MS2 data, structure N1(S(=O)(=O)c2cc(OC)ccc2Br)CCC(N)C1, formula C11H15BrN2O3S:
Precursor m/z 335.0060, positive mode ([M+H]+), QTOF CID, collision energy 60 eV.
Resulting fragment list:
75.023 4 (C6H3+)
76.030 3 (C6H4+)
76.033 4
77.038 4 (C6H5+)
78.047 32 (C6H6+)
85.076 5 (C4H9N2+)
141.942 3 (C5H3Br+)
154.950 52 (C6H4Br+)
156.965 4 (C6H6Br+)
169.937 100 (C6H3BrO+)
Collision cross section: 166.9
